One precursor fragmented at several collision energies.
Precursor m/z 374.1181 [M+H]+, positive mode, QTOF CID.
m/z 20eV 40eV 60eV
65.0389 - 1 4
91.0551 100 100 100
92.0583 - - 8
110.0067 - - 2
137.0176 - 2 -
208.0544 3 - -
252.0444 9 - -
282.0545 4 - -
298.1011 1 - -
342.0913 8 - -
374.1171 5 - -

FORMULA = C18H19N3O4S
SMILES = COCCN(Cc1ccccc1)C(=O)Cn1nc(-c2cccs2)oc1=O
